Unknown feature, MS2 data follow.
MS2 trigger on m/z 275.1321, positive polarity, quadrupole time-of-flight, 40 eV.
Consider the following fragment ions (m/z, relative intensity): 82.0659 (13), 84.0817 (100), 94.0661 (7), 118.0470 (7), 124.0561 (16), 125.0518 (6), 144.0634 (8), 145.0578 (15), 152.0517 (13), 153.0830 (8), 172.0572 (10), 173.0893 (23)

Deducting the [M+H]+ adduct from the precursor gives 275.1321 - 1.0073 = 274.1248 Da.
Candidates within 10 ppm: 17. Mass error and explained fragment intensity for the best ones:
C12H20FN2O2P +0.7 ppm, 89%
C8H17F3N4O3 -1.6 ppm, 80%
C11H16F2N4O2 +2.5 ppm, 100%
C11H19FN4OS -5.6 ppm, 72%
C14H15FN4O +6.7 ppm, 77%
Selected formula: C11H16F2N4O2 (error +2.5 ppm, RDBE 5).
Candidate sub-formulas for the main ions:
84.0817 C5H10N+, loss of C6H7F2N3O2; tetrahydropyridinium (piperidine type)
82.0659 C5H8N+, loss of C6H9F2N3O2
Candidate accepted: CCOC(=O)c1nnn(C2CCNCC2)c1C(F)F, C11H16F2N4O2.
